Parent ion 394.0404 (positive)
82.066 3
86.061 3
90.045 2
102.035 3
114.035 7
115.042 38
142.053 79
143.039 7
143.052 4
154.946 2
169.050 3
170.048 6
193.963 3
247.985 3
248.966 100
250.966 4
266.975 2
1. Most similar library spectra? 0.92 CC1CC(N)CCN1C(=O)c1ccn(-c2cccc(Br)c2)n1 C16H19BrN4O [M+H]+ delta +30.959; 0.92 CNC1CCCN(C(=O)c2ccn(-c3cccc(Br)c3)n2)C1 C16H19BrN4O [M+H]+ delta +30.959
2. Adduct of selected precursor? [M+H]+
3. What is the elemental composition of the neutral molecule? C16H16BrN3O4
4. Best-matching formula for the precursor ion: C16H17BrN3O4+
5. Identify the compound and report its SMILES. c1cc(Br)cc(-n2ccc(C(=O)N3CCOC(CC(=O)O)C3)n2)c1
6. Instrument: Bruker timsTOF Pro 2
7. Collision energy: 60 eV
8. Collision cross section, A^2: 182.6
